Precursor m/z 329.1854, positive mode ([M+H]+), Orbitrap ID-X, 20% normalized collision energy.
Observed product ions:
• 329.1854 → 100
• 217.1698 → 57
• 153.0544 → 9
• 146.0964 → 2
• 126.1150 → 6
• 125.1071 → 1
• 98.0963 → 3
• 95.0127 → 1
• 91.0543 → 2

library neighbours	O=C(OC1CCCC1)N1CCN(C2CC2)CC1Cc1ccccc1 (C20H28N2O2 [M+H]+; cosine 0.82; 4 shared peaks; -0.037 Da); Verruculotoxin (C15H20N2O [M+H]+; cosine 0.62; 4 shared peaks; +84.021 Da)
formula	C19H24N2O3
diagnostic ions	91.0543 = benzyl/tropylium
groups	ester, tertiary amine, benzene ring, piperazine, furan
smiles	CC(CN1CCN(Cc2ccccc2)CC1)OC(=O)c1ccco1
